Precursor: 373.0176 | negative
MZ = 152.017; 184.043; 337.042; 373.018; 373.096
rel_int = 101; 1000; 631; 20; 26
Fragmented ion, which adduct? [M+Cl]-. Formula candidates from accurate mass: C9H16ClN6O2PS (+0.1 ppm), C13H17ClF2N2S2 (-2.3 ppm), C15H15ClN2O3S (-2.9 ppm), C12H10N4O8 (-4.9 ppm); 60 CHNOPSFCl formulas within 5 ppm. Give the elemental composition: C15H15ClN2O3S. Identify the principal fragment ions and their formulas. 337.042 C15H14ClN2O3S-, 184.043 C8H10NO2S-, 152.017 C7H6NOS-. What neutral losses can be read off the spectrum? ClH (hydrogen chloride) to 337.042. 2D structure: COC(=O)c1c(NC(=O)Nc2cccc(Cl)c2)sc(C)c1C. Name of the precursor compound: methyl 2-{[(3-chloroanilino)carbonyl]amino}-4,5-dimethyl-3-thiophenecarboxylate. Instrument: Orbitrap ID-X. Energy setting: 15% (normalized).
